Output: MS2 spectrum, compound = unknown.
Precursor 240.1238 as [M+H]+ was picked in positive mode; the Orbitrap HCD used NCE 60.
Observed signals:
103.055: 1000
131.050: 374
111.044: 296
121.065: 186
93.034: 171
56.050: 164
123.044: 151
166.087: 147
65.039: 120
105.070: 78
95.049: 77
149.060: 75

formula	C12H17NO4
groups	ester; phenol; primary amine; benzene ring
smiles	CCOC(=O)C(C)(N)Cc1ccc(O)c(O)c1
name	Methyldopate
